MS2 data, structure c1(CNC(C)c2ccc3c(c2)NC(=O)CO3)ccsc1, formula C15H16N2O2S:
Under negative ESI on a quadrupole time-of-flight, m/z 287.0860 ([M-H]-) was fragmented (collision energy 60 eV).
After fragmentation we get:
n	m/z	relative abundance	label
1	82.997	20	C4H3S-
2	90.035	15	C6H4N-
3	93.033	10	C6H5O-
4	118.028	49	C7H4NO-
5	119.049	17	C8H7O-
6	120.047	10	C7H6NO-
7	131.039	15	C8H5NO-
8	132.033	10
9	132.048	9
10	144.046	100	C9H6NO-
11	144.049	31
12	145.041	45	C8H5N2O-
13	146.061	26	C9H8NO-
14	146.064	17
15	147.056	9	C8H7N2O-
16	148.058	5
17	159.057	7	C9H7N2O-
18	174.056	26	C10H8NO2-
19	175.050	10	C9H7N2O2-
Ion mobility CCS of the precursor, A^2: 175.0
